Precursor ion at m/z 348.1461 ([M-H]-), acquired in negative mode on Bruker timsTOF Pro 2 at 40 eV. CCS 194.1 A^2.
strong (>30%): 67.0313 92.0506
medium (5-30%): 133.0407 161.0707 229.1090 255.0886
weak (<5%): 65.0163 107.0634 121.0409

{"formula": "C19H19N5O2", "precursor_ion": "C19H18N5O2-", "fragments": "161.0707 C9H9N2O-, 92.0506 C6H6N-, 67.0313 C3H3N2-", "smiles": "c1ccccc1NC(=O)Nc1ccc(NC(=O)CCn2cccn2)cc1"}
